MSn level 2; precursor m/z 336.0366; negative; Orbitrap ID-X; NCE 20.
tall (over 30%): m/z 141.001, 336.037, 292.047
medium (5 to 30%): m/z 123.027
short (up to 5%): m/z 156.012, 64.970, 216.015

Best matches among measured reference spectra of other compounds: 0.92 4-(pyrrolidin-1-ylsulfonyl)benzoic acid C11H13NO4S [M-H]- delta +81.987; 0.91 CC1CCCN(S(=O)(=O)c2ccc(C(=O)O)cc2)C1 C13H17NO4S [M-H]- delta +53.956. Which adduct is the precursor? [M-H]-. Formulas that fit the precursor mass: C18H12ClN3S (-0.5 ppm), C12H11ClF3N3O3 (-0.7 ppm), C15H15NO4S2 (-1.1 ppm), C12H16FNO5S2 (-4.5 ppm), C8H12F5N5S2 (-4.6 ppm); 48 CHNOPSFCl formulas within 5 ppm. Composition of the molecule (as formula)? C15H15NO4S2. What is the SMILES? O=C(O)c1ccc(S(=O)(=O)N2CCCC2c2ccsc2)cc1.
